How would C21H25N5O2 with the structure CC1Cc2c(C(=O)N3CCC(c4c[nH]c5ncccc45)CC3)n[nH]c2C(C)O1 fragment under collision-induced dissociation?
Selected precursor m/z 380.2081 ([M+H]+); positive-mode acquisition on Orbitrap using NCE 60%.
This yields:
+++ (>30%) | 135.055 [C7H7N2O+],197.092,153.066 [C7H9N2O2+]
++ (5-30%) | 67.018 [C4H3O+],179.081 [C9H11N2O2+],202.134 [C12H16N3+],119.060 [C7H7N2+],84.081 [C5H10N+]
